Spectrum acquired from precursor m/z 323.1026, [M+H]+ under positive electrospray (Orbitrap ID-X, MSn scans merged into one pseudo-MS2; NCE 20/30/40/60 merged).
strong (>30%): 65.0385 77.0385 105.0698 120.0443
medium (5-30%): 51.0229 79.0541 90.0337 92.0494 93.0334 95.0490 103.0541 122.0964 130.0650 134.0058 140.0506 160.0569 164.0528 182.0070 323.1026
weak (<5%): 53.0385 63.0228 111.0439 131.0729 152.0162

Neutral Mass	322.0951
Formula	C16H16F2N2OS
Rdbe	9
Class	Benzenoids > Benzene and substituted derivatives > N-phenylthioureas
Smiles	FC(F)Oc1ccccc1NC(=S)NCCc1ccccc1
